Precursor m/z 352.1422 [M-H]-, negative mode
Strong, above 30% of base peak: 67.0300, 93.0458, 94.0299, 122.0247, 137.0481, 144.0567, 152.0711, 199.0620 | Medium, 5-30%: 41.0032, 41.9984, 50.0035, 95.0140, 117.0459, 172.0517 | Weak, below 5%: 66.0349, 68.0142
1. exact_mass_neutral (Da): 353.1488
2. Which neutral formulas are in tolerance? C12H25Cl2N7O (-0.8 ppm), C18H19N5O3 (+1.9 ppm), C10H23N7O5S (+3.8 ppm), C14H27NO7S (-3.8 ppm); 25 CHNOPSFCl formulas within 5 ppm
3. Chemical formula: C18H19N5O3
4. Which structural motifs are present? methoxy, urea, benzene ring, pyridine, imidazole
5. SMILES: c1cc(OC)cc(NC(=O)NCc2cccnc2-n2ccnc2)c1OC
6. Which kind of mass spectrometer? Orbitrap ID-X, MSn scans merged into one pseudo-MS2
7. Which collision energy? merged NCE 15/20/40/60
